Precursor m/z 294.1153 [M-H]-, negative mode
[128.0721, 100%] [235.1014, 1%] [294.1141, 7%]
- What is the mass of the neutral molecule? 295.1220
- Which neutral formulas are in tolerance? C15H18FNO4 (+2.0 ppm), C10H22ClN5OS (-2.7 ppm), C12H18N5O2P (+9.4 ppm); 26 CHNOPSFCl formulas within 10 ppm
- What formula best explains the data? C15H18FNO4
- Molecular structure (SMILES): COc1ccc(CC(=O)N2CCCCC2C(=O)O)cc1F
- Exam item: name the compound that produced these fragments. (2R)-1-[2-(3-fluoro-4-methoxyphenyl)acetyl]piperidine-2-carboxylic acid
- Which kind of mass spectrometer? Bruker timsTOF Pro 2
- Collision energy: 20 eV
- Collision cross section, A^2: 180.3
